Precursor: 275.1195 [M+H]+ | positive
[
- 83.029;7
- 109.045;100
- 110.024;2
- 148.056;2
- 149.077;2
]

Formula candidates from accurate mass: C17H19ClO (-0.8 ppm), C15H15FN2O2 (+1.7 ppm), C15H18N2OS (-6.4 ppm), C9H17F3N2O4 (-6.6 ppm), C11H21ClF2O3 (-9.1 ppm); 25 CHNOPSFCl formulas within 10 ppm
What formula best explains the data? C15H15FN2O2
Peak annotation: 109.045 C7H6F+
Key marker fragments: 109.045 = fluorobenzyl
In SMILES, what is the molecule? Cc1cc(C(=O)N(Cc2ccccc2F)C2CC2)no1
Instrument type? Bruker timsTOF Pro 2
CE: 40 eV
Collision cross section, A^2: 158.1
